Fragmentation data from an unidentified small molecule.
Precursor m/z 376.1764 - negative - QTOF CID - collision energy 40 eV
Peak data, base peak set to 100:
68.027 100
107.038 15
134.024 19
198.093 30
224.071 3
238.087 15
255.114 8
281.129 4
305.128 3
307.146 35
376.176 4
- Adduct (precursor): [M-H]-
- What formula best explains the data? C21H23N5O2
- Compound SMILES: O(c1ccc(NC(=O)CN2CCC(n3cncn3)C2)cc1)c1cccc(C)c1
- Compound: N-[4-(3-methylphenoxy)phenyl]-2-[3-(1H-1,2,4-triazol-1-yl)pyrrolidin-1-yl]acetamide
